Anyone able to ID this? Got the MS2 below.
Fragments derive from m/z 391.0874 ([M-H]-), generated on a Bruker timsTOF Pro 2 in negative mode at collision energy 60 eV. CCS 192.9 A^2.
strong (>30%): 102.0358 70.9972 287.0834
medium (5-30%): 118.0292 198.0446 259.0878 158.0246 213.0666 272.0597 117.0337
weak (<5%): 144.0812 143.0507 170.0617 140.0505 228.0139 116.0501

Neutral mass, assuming [M-H]-: 391.0874 + 1.0073 = 392.0947 Da.
Of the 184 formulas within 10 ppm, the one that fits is C20H16N4O3S (+0.9 ppm, RDBE 15).
Peak-by-peak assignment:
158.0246 C9H4NO2-, loss of C11H11N3OS
118.0292 C7H4NO-, loss of C13H11N3O2S
117.0337 C8H5O-, loss of C12H10N4O2S
102.0358 C7H4N-, loss of C13H11N3O3S
Putative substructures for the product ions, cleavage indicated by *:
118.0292 *C(=O)Nc1cccc(*)c1
117.0337 *c1oc2ccccc2c1*
We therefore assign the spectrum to Cc1cccc(NC(=O)c2oc3ccccc3c2NC(=O)c2snnc2C)c1, a compound of formula C20H16N4O3S.
